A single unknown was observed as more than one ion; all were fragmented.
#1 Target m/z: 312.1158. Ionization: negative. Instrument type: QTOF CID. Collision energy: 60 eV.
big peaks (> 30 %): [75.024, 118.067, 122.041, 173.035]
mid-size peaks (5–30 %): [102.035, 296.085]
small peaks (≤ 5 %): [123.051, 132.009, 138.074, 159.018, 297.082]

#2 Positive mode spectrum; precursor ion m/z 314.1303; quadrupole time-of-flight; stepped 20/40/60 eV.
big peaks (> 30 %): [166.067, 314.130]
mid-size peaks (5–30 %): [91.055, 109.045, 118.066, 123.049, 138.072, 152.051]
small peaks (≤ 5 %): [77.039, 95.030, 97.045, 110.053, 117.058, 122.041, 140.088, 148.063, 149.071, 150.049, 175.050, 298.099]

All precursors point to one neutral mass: 313.1231 from 312.1158 as [M-H]-, 313.1230 from 314.1303 as [M+H]+.
- Empirical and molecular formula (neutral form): C17H16FN3O2
- Annotate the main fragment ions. from the [M-H]- precursor, 296.085 C16H11FN3O2-; 173.035 C9H5N2O2-; 122.041 C7H5FN-; 102.035 C7H4N-; 75.024 C6H3-
- Suggested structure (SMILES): Cc1nc2ccc(NC(=O)c3ccc(N(C)C)c(F)c3)cc2o1
